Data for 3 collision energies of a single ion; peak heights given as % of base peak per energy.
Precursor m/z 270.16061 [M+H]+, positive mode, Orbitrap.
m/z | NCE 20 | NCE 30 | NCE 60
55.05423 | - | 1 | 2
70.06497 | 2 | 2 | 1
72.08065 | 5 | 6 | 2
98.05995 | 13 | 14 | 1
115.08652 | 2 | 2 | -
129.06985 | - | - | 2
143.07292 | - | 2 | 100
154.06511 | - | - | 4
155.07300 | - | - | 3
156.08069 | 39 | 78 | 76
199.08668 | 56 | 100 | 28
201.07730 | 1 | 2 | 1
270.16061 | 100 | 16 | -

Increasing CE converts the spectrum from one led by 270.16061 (C16H20N3O+) to one led by 143.07292 (C10H9N+).
Assign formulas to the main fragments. 199.08668 C12H11N2O+, 156.08069 C11H10N+, 143.07292 C10H9N+, 98.05995 C5H8NO+
Which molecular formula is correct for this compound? C16H19N3O
What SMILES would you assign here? O=C(NCCc1ccc2ncccc2c1)N1CCCC1
